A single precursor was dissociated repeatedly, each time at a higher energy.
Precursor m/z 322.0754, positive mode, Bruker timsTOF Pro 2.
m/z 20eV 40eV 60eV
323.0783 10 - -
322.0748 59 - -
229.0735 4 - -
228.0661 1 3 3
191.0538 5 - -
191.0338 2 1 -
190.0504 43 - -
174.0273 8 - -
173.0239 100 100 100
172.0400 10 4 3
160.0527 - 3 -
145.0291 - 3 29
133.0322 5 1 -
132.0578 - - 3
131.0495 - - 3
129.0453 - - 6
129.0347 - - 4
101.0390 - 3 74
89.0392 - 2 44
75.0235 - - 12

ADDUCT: [M+H]+
FRAGMENTS: 190.0504 C10H8NO3+; 173.0239 C10H5O3+; 145.0291 C9H5O2+; 101.0390 C8H5+
FORMULA: C15H15NO5S
SMILES: CC1(NC(=O)c2cc3ccccc3oc2=O)CCS(=O)(=O)C1
